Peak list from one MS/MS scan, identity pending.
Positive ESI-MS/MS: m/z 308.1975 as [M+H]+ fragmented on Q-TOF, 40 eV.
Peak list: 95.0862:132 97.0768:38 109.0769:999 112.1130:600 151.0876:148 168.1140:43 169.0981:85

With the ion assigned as [M+H]+, the free molecule has mass 308.1975 - 1.0073 = 307.1902.
Mass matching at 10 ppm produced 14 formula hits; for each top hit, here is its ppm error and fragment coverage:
C16H25N3O3 +2.1 ppm, 100%
C14H30NO4P -3.3 ppm, 94%
C14H22FN7 -6.0 ppm, 96%
The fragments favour C16H25N3O3 (+2.1 ppm; RDBE 6).
Breaking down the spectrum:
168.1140 C8H14N3O+, loss of C8H12O2
151.0876 C8H11N2O+, loss of C8H15NO2
112.1130 C7H14N+, loss of C9H12N2O3
109.0769 C6H9N2+, loss of C10H17NO3
97.0768 C5H9N2+, loss of C11H17NO3
95.0862 C7H11+, loss of C9H15N3O3
Observed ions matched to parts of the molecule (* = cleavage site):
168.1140 *NC(=O)CCc1cn(C)nc1C
151.0876 *C(=O)CCc1cn(C)nc1C
112.1130 *NC1(*)CCC(C)CC1
109.0769 *Cc1cn(C)nc1C
We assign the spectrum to 1-[3-(1,3-dimethyl-1H-pyrazol-4-yl)propanamido]-4-methylcyclohexane-1-carboxylic acid, formula C16H25N3O3, SMILES Cc1nn(C)cc1CCC(=O)NC1(C(=O)O)CCC(C)CC1.
